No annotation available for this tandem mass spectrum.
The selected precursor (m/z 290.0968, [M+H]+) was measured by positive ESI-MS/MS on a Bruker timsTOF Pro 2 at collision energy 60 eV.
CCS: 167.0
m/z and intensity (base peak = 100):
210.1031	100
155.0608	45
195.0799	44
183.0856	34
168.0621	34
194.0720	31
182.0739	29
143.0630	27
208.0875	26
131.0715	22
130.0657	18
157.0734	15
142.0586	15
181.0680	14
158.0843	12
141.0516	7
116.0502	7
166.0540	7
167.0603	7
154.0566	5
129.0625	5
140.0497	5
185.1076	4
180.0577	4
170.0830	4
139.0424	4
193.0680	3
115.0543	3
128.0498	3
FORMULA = C14H15N3O2S
SMILES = Cc1cccc2c(NCCS(C)(=O)=O)c(C#N)cnc12
